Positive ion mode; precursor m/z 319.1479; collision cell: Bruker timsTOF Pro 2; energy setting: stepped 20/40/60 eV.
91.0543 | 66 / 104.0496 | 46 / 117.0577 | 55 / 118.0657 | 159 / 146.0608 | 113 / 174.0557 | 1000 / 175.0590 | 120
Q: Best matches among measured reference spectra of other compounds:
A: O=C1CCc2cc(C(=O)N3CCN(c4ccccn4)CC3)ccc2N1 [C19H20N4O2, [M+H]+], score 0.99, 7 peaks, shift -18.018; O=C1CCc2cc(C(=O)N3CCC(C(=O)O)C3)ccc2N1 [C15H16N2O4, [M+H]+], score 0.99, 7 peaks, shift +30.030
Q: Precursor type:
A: [M+H]+
Q: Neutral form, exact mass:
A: 318.1402
Q: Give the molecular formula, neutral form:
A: C17H22N2O2S
Q: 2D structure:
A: O=C1CCc2cc(C(=O)N3CCSC(C(C)C)C3)ccc2N1
